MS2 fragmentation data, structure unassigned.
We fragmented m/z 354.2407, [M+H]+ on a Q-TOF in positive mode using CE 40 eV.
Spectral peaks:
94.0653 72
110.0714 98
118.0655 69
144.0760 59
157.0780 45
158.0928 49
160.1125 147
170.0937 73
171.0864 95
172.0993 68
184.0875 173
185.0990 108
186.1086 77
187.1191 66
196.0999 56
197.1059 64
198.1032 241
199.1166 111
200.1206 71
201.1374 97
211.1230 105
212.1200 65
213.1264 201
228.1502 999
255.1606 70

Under [M+H]+, neutral M equals 354.2407 - 1.0073 = 353.2334 Da.
The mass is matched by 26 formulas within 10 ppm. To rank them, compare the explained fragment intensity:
C19H27N7 +1.8 ppm, 81%
C11H31N9O2S +3.6 ppm, 76%
C23H31NO2 -5.8 ppm, 64%
C18H31F4NO -2.1 ppm, 57%
C12H32N7O3P +8.5 ppm, 57%
Fragment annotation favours C19H27N7, with a +1.8 ppm error and RDBE of 10.
Fragment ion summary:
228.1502 C14H18N3+, loss of C5H10N4
213.1264 C13H15N3+, loss of C6H13N4
211.1230 C14H15N2+, loss of C5H13N5
198.1032 C12H12N3+, loss of C7H16N4
184.0875 C11H10N3+, loss of C8H18N4
This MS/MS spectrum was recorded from CCCc1c(NCc2nnnn2C(C)(C)C)cnn1-c1ccccc1C, which has the formula C19H27N7.
